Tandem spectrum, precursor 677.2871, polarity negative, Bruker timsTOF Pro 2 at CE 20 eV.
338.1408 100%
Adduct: [2M-H]-
Formula: C20H21NO4
Fragments: 338.1408 C20H20NO4-
